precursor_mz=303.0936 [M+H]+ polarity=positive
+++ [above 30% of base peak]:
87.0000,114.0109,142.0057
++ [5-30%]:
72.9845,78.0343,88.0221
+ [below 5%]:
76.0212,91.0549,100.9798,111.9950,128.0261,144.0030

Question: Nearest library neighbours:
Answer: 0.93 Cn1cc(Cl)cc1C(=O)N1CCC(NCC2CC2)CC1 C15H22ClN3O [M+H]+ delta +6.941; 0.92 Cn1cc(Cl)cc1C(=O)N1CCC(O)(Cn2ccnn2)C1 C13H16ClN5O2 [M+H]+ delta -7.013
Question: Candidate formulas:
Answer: C8H14ClF3N6O (-2.1 ppm), C13H19ClN2O2S (+2.5 ppm), C9H9F3N8O (+3.9 ppm), C11H15F5N2S (-4.3 ppm), C14H11F5N2 (+6.9 ppm); 55 CHNOPSFCl formulas within 10 ppm
Question: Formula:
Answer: C13H19ClN2O2S
Question: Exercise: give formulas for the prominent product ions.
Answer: 142.0057 C6H5ClNO+, 114.0109 C5H5ClN+, 111.9950 C5H3ClN+, 88.0221 C3H6NS+, 78.0343 C5H4N+
Question: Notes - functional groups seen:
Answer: amide, aryl chloride
Question: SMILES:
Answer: Cn1cc(Cl)cc1C(=O)N1CCS(=O)C(C)(C)CC1
Question: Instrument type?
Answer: Bruker timsTOF Pro 2
Question: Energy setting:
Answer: 60 eV
Question: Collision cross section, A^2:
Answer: 164.6
